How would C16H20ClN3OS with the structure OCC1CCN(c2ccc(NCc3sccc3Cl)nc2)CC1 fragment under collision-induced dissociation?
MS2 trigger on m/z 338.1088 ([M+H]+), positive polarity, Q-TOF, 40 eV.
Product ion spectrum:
121.064 0.02 / 122.072 0.15 / 130.972 0.09 / 136.087 0.03 / 148.089 0.03 / 176.118 0.06 / 188.119 0.03 / 190.134 0.06 / 191.127 0.02 / 192.125 0.04 / 206.129 0.70 / 207.137 1.00 / 220.145 0.14
Collision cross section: 182.3
